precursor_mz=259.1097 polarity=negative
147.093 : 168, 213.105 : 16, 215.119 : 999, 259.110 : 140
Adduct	[M-H]-
Formula	C14H16N2O3
Precursor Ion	C14H15N2O3-
Smiles	O=C(O)C1(C(=O)Nc2cnc3c(c2)CCCC3)CC1
Name	1-[(5,6,7,8-tetrahydroquinolin-3-yl)carbamoyl]cyclopropane-1-carboxylic acid
Instrument	Bruker timsTOF Pro 2
Collision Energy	20 eV
Ccs	167.2
